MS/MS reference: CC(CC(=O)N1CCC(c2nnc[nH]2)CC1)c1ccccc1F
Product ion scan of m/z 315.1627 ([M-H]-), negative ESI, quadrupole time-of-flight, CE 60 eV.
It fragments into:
81.033 22
94.041 216
95.049 37
107.049 201
120.057 88
121.051 40
122.072 75
134.072 40
144.044 47
149.083 487
151.098 999
